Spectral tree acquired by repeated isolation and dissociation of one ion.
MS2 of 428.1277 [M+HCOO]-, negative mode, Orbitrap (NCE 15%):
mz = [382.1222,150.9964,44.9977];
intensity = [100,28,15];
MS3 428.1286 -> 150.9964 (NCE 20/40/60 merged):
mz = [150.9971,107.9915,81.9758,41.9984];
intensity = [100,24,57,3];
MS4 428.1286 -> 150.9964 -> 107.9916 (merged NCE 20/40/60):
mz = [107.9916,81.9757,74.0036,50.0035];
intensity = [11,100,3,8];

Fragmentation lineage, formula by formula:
C21H22N3O5S- -(C15H19NO4)-> C6H3N2OS- -(CHNO)-> C5H2NS-
Formula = C20H21N3O3S
Smiles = O=C(NCCn1cnc2ccsc2c1=O)C1(c2ccccc2)CCOCC1
